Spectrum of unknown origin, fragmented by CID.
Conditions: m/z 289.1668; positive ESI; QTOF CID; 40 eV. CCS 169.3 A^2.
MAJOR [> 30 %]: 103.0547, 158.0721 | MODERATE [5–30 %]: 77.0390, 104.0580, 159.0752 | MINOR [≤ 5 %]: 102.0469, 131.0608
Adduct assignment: [M+H]+. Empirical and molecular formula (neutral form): C15H20N4O2. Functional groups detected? alcohol; methoxy; tertiary amine; benzene ring; pyrrolidine. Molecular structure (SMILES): COC1CC(CO)N(Cc2cnn(-c3ccccc3)n2)C1.
